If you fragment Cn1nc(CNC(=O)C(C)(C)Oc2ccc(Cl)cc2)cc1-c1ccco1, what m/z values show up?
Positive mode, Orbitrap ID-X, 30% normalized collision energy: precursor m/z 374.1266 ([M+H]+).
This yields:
MZ: [161.0707, 169.0414, 176.0818, 189.1021, 218.1287, 246.1237, 247.1314]
i: [100, 3, 4, 3, 17, 2, 6]
ann: ["C9H9N2O+", "C9H10ClO+", "C9H10N3O+", null, "C12H16N3O+", "C13H16N3O2+", null]
